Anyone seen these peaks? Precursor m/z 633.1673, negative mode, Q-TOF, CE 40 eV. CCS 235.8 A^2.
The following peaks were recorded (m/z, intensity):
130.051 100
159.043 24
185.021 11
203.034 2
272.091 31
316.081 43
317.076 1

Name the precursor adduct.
[2M-H]-
Give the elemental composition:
C14H14F3NO4
Identify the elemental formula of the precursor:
C28H27F6N2O8-
Best-matching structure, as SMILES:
O=C(O)C1COCCN1C(=O)Cc1cccc(C(F)(F)F)c1
